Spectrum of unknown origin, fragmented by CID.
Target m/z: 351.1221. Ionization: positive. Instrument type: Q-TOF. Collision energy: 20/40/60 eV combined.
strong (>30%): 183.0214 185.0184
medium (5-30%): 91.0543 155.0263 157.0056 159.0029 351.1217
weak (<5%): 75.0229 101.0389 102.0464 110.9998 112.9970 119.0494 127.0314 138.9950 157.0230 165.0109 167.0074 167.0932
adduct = [M+H]+
neutral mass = 350.1146
fragments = 183.0214 C9H8ClO2+; 165.0109 C9H6ClO+; 157.0056 C7H6ClO2+; 155.0263 C8H8ClO+; 91.0543 C7H7+
diagnostic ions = 91.0543 = benzyl/tropylium
formula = C16H19ClN4O3
rdbe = 9
smiles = C1COc2cc(CN3CC(OC)C(c4c[nH]nn4)C3)cc(Cl)c2O1
name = 4-[(3S,4S)-1-[(8-chloro-2,3-dihydro-1,4-benzodioxin-6-yl)methyl]-4-methoxypyrrolidin-3-yl]-1H-1,2,3-triazole
